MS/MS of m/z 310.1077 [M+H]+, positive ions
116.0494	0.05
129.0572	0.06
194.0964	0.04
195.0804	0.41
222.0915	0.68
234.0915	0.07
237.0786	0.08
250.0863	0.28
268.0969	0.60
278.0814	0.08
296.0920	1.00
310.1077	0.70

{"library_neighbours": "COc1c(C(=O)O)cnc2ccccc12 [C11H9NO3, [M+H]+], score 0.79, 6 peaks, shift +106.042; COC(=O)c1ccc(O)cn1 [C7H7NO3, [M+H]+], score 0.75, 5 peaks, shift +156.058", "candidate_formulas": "C9H17FN5O4P (+0.7 ppm), C18H15NO4 (+1.0 ppm), C16H17F2NOS (+1.7 ppm), C12H21Cl2N3O2 (-2.1 ppm), C6H18F3N7S2 (-4.2 ppm); 21 CHNOPSFCl formulas within 5 ppm", "formula": "C18H15NO4", "groups": "ester, methoxy, benzene ring, pyridine", "smiles": "COC(=O)c1nc(C)c2cc(Oc3ccccc3)ccc2c1O", "instrument": "Orbitrap ID-X, MSn scans merged into one pseudo-MS2", "collision_energy": "stepped or merged NCE 20/30/40/60"}
